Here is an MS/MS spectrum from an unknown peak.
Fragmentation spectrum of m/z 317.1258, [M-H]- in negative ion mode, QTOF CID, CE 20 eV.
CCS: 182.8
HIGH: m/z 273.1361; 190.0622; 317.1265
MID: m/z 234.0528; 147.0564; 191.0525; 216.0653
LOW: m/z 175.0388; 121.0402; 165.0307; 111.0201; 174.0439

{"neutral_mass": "318.1328", "precursor_ion": "C15H17N4O4-", "fragments": "273.1361 C14H17N4O2-; 147.0564 C8H7N2O-", "neutral_losses": "CO2 (carbon dioxide) to 273.1361", "formula": "C15H18N4O4", "rdbe": "9", "groups": "carboxylic acid, amide, pyridine", "smiles": "CC(NC(=O)c1ccnc(C(=O)O)c1)c1nc(C(C)(C)C)no1"}
